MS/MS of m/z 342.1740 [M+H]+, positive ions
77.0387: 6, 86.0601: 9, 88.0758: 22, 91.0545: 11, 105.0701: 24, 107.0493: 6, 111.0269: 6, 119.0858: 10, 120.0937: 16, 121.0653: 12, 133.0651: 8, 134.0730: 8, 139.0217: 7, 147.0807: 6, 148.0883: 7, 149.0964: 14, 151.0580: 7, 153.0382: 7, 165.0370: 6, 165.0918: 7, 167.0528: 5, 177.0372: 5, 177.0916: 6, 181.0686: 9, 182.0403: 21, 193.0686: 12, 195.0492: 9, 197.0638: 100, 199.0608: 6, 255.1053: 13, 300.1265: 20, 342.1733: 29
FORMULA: C17H27NO4S
FRAGMENTS: 300.1265 C14H22NO4S+; 255.1053 C13H19O3S+; 197.0638 C10H13O2S+; 193.0686 C11H13OS+; 182.0403 C9H10O2S+; 149.0964 C10H13O+; 120.0937 C9H12+; 88.0758 C4H10NO+
SMILES: N1(S(=O)(=O)c2cc(C(C)C)c(C)cc2OCCC)CCOCC1
INSTRUMENT: Bruker timsTOF Pro 2
COLLISION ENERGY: stepped 20/40/60 eV
CCS: 180.0
